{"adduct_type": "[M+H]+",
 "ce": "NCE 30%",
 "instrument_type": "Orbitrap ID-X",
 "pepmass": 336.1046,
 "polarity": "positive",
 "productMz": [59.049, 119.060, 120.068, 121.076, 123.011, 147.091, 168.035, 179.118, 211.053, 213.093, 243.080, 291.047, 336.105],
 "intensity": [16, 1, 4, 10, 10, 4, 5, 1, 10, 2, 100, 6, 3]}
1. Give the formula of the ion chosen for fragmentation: C12H22N3O4S2+
2. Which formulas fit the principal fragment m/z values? 291.047 C10H15N2O4S2+, 123.011 C3H7O3S+, 59.049 C3H7O+
3. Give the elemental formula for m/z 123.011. C3H7O3S+
4. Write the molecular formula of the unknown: C12H21N3O4S2
5. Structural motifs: methoxy; aniline nitrogen; sulfonamide; benzene ring
6. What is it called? 4-(2-methoxyethanesulfonamido)-N,N,N-trimethylbenzene-1-sulfonoimidamide
7. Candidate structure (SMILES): CN=S(=O)(c1ccc(NS(=O)(=O)CCOC)cc1)N(C)C
